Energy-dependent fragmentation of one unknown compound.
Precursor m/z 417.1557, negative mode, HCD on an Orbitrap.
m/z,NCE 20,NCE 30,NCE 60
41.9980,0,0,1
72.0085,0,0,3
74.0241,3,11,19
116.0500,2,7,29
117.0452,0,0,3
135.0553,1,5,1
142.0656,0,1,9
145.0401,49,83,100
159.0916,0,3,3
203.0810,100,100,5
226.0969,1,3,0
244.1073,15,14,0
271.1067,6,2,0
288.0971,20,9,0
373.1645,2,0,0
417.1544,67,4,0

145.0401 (C8H5N2O-) becomes the base peak at high energy, while 203.0810 (C11H11N2O2-) holds that role at low energy.
ADDUCT	[M-H]-
FRAGMENTS	288.0971 C14H14N3O4-; 244.1073 C13H14N3O2-; 203.0810 C11H11N2O2-; 145.0401 C8H5N2O-; 116.0500 C8H6N-; 74.0241 C2H4NO2-
FORMULA	C23H22N4O4
SMILES	O=C(CCCn1cnc2ccccc2c1=O)NC(Cc1c[nH]c2ccccc12)C(=O)O
